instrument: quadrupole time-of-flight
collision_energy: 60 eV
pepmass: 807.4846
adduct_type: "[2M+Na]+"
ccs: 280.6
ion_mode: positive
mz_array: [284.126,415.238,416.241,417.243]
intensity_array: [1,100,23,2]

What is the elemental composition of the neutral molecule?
C22H33FN2O3
Annotation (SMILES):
COc1ccc(C)cc1C1(CNC(=O)N2CCCC(CCF)C2)CCOCC1
